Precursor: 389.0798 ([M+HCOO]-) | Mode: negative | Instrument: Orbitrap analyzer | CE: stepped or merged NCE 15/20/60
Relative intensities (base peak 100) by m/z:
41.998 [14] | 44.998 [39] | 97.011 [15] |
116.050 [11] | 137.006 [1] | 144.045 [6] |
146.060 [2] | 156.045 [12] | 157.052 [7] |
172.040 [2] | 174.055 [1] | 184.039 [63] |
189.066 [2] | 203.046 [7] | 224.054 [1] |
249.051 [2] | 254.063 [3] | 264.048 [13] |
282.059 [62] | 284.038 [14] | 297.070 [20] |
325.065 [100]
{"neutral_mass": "344.0831", "formula": "C17H16N2O4S", "precursor_ion": "C18H17N2O6S-", "fragments": "325.065 C17H13N2O3S-; 282.059 C16H12NO2S-; 184.039 C11H6NO2-", "diagnostic_ions": "41.998 = cyanate", "smiles": "c1cc(C)sc1C(=O)CC1(O)C(=O)N(CC(N)=O)c2ccccc21", "name": "2-{3-hydroxy-3-[2-(5-methylthiophen-2-yl)-2-oxoethyl]-2-oxo-2,3-dihydro-1H-indol-1-yl}acetamide"}
